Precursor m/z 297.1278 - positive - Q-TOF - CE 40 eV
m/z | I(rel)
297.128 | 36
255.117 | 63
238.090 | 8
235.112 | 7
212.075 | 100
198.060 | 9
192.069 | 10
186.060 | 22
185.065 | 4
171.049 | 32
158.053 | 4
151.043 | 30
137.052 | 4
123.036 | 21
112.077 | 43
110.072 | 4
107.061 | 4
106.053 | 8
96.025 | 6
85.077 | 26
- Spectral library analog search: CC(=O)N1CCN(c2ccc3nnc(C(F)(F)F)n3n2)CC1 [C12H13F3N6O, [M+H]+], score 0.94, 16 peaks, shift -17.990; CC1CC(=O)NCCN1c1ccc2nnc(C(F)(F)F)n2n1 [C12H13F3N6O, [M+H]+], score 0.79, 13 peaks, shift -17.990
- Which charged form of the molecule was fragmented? [M+H]+
- Formula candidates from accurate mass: C12H14F2N6O (+2.7 ppm), C14H20N2O3S (+3.6 ppm), C13H23Cl2FN2 (-5.8 ppm), C9H18F2N6OS (-8.7 ppm), C11H16N6O4 (-9.4 ppm); 33 CHNOPSFCl formulas within 10 ppm
- Which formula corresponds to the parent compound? C12H14F2N6O
- Observed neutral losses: C2H2O (ketene) to 255.117
- Translate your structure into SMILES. n1nc(C(F)F)n2nc(N3CCN(C(C)=O)CC3)ccc12
